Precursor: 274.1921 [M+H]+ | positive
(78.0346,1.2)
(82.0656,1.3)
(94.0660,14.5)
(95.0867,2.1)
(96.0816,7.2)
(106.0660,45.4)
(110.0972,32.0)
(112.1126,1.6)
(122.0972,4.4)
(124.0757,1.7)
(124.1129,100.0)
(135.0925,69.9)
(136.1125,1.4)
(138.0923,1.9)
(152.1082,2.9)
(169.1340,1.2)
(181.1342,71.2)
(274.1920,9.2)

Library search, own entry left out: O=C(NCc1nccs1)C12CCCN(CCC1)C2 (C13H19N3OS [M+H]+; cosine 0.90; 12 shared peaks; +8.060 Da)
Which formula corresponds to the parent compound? C16H23N3O
Annotated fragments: 181.1342 C10H17N2O+, 135.0925 C8H11N2+, 124.1129 C8H14N+, 110.0972 C7H12N+, 106.0660 C7H8N+
Best-matching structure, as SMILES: O=C(NCCc1ccccn1)C12CCCN(CCC1)C2
Which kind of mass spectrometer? Bruker timsTOF Pro 2
Collision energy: 40 eV
Collision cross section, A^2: 168.7
